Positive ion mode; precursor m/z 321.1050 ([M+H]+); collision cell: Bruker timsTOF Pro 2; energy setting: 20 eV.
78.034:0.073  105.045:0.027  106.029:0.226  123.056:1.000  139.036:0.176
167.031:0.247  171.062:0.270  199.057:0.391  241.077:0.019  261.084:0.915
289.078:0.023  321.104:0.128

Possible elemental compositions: C16H14F2N2O3 (+1.5 ppm), C14H16F4N2S (+2.2 ppm), C8H19ClF2N6OS (-6.4 ppm), C14H13F5N2O (+9.1 ppm); 72 CHNOPSFCl formulas within 10 ppm
Candidate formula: C16H14F2N2O3
The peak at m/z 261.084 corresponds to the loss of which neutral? C2H4O2
Inferred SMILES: COC(=O)C(C)(NC(=O)c1ccccn1)c1cc(F)ccc1F
